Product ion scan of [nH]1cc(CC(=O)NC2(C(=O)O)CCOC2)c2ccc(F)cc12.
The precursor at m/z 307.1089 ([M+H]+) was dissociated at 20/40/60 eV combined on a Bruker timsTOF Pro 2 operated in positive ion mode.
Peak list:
148.0562; 100 / 123.0557; 50 / 97.0762; 14 / 307.1103; 11 /
86.0596; 6 / 101.0387; 6 / 132.0657; 5 / 128.0506; 5 /
214.0614; 4 / 261.1057; 2 / 146.0398; 2
